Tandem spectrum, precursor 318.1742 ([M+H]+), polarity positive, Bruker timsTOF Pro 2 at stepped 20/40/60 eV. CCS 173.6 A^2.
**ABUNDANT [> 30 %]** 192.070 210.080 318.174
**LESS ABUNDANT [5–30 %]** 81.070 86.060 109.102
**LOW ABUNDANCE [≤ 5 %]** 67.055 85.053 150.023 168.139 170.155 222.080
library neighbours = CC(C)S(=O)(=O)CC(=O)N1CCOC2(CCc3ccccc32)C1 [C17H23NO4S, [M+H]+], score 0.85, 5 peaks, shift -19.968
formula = C15H27NO4S
fragments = 210.080 C7H16NO4S+; 192.070 C7H14NO3S+; 109.102 C8H13+; 86.060 C4H8NO+; 81.070 C6H9+
groups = amide, sulfone, morpholine
smiles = CC(C)S(=O)(=O)CC(=O)N1CCOC2(CCCCCC2)C1
